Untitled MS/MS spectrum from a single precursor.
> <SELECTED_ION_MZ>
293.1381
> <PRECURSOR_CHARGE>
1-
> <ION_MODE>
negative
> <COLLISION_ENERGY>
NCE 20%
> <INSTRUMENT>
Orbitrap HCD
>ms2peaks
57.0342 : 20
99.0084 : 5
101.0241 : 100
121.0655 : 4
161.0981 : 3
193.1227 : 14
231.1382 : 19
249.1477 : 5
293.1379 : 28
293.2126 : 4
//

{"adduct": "[M-H]-", "formula": "C16H22O5", "smiles": "CC(=O)CCCC=CC1CC(=O)CC1C(O)C=CC(=O)O", "name": "(E)-4-hydroxy-4-[4-oxo-2-[(E)-6-oxohept-1-enyl]cyclopentyl]but-2-enoic acid", "reported_from": "Mallotus nudiflorus, Cylindrocarpon obtusisporum"}
